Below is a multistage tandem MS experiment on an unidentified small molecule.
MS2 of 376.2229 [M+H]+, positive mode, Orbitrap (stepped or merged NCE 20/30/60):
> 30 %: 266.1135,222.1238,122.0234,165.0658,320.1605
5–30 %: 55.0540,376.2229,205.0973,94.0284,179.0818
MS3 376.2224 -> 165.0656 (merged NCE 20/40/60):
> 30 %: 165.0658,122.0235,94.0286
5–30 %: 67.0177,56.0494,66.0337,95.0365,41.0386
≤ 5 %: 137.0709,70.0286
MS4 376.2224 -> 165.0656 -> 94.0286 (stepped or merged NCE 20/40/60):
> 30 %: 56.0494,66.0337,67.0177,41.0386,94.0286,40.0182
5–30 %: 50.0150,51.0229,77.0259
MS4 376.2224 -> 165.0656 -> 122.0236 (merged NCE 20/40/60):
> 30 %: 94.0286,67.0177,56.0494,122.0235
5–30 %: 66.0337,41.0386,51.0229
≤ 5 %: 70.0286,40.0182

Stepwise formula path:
C20H30N3O4+ -(C12H21NO2)-> C8H9N2O2+ -(C3H5NO)-> C5H4NO+
C20H30N3O4+ -(C12H21NO2)-> C8H9N2O2+ -(C2H5N)-> C6H4NO2+
FORMULA	C20H29N3O4
SMILES	C(=O)(c1ccnc(OCC2CC2)c1)N1CCN(C(=O)OC(C)(C)C)CC1C
